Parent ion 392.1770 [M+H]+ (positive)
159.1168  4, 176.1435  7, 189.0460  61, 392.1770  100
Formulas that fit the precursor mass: C23H22FN3O2 (+0.3 ppm), C24H26NO2P (-1.0 ppm), C15H26FN5O4S (+2.0 ppm), C10H27ClFN9O2S (+4.2 ppm); 52 CHNOPSFCl formulas within 5 ppm. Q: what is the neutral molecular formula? C23H22FN3O2. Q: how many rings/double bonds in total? 14. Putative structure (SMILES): O=C(NCC1(c2ccccc2)CCCC1)C(=O)Nc1cnc2c(F)cccc2c1. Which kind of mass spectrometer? Orbitrap ID-X. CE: NCE 20%.
